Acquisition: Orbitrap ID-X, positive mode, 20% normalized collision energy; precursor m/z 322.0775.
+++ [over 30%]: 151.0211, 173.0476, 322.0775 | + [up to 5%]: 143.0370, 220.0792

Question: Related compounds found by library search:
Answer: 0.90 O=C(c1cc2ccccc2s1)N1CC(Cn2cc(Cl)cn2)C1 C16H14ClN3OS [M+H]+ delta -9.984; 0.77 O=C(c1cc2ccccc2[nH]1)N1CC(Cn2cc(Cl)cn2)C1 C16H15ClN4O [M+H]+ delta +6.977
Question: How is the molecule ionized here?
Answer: [M+H]+
Question: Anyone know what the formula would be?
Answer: C15H16ClN3OS
Question: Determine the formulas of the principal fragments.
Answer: 220.0792 C12H14NOS+; 151.0211 C8H7OS+
